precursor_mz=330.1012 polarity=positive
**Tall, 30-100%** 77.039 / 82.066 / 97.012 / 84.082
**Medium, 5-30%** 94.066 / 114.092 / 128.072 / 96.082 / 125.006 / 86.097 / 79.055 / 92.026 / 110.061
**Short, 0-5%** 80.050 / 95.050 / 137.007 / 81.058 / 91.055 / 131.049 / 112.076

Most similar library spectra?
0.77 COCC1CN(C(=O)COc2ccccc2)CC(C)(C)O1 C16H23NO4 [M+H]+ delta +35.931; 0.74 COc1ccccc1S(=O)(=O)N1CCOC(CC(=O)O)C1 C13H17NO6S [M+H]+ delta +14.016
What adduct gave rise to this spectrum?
[M+H]+
Calc. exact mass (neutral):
329.0933
Possible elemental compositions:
C14H19NO6S (+1.9 ppm), C13H22Cl2FNO3 (-6.5 ppm), C20H12FN3O (-7.6 ppm), C9H17F2N5O4S (-9.1 ppm), C11H21Cl2N3O4 (+9.2 ppm); 62 CHNOPSFCl formulas within 10 ppm
Molecular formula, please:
C14H19NO6S
Enter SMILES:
COc1ccccc1S(=O)(=O)N1CC(C)(C)OCC1C(=O)O
MS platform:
Bruker timsTOF Pro 2
Energy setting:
60 eV
CCS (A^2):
163.1
